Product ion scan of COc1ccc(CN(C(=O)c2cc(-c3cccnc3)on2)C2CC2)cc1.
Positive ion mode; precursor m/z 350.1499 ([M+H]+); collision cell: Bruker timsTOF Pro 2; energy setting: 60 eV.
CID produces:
{"msms": [[121.0656, 100, "C8H9O+"], [77.0399, 14, "C6H5+"], [91.0553, 14, "C7H7+"], [78.0472, 9, "C6H6+"], [106.0422, 4], [79.0445, 4], [78.0349, 2, "C5H4N+"]]}
Collision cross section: 197.4
